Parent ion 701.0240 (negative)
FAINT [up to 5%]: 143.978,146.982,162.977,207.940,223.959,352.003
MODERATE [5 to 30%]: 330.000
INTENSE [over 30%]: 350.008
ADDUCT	[2M-H]-
FORMULA	C13H12ClF2NO4S
RDBE	7
NAME	7-(6-chloro-2,3-difluorobenzenesulfonyl)-7-azabicyclo[2.2.1]heptane-2-carboxylic acid
SMILES	O=C(O)C1CC2CCC1N2S(=O)(=O)c1c(Cl)ccc(F)c1F
INSTRUMENT	Bruker timsTOF Pro 2
COLLISION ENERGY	20/40/60 eV combined
CCS	229.4
